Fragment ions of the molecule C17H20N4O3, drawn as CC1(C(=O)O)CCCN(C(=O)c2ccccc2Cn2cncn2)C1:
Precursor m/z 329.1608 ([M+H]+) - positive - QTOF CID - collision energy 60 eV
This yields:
91.0546	999
119.0497	519
159.0557	466
146.0607	438
132.0452	316
77.0393	145
186.0662	133
104.0500	129
116.0503	113
134.0601	83
135.0447	48
260.1286	47
103.0548	38
79.0550	36
96.0819	32
118.0416	32
Collision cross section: 173.4
